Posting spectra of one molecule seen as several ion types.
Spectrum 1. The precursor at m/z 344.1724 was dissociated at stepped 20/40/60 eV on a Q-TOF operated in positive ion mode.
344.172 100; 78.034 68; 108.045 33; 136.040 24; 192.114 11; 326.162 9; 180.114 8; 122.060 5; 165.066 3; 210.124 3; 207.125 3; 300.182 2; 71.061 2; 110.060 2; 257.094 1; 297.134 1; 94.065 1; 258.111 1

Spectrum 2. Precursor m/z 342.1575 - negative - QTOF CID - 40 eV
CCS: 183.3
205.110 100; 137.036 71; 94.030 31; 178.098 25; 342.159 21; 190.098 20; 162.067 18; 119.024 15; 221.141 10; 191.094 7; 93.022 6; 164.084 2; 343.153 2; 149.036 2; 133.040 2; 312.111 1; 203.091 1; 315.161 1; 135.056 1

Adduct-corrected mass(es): 343.1651 from 344.1724 as [M+H]+; 343.1648 from 342.1575 as [M-H]-.
Elemental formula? C17H21N5O3. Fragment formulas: from the [M+H]+ precursor, 326.162 C17H20N5O2+; 192.114 C10H14N3O+; 136.040 C7H6NO2+; 108.045 C6H6NO+; 78.034 C5H4N+. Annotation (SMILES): COc1cccnc1C(=O)N1CCC(c2cc(O)nc(N(C)C)n2)C1.
